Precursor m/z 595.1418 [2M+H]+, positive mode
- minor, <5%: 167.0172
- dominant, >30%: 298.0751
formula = C13H15NO5S
precursor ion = C26H31N2O10S2+
fragments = 298.0751 C13H16NO5S+; 167.0172 C8H7O2S+
groups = carboxylic acid, amide, morpholine, thiophene
name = 4-{4H,6H,7H-thieno[3,2-c]pyran-2-carbonyl}morpholine-2-carboxylic acid
smiles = O1CCc2sc(C(=O)N3CCOC(C(=O)O)C3)cc2C1
instrument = Bruker timsTOF Pro 2
collision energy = 20 eV
ccs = 216.2
